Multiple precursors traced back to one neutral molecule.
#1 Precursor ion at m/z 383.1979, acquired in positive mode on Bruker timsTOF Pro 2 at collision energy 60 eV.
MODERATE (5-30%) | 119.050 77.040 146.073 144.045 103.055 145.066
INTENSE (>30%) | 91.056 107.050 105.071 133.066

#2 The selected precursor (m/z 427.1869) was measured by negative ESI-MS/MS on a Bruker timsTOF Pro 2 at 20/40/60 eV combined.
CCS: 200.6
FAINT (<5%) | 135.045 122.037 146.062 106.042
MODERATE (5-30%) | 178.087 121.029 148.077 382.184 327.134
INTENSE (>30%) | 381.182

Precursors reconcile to 382.1906 from 383.1979 as [M+H]+, 382.1887 from 427.1869 as [M+HCOO]-.
Formula: C22H26N2O4
Fragments: from the [M+HCOO]- precursor, 381.182 C22H25N2O4-, 327.134 C18H19N2O4-, 178.087 C10H12NO2-, 148.077 C9H10NO-, 121.029 C7H5O2-
Smiles: O=C(NCc1ccccc1OC1CCC1)N1CCOC(c2cccc(O)c2)C1
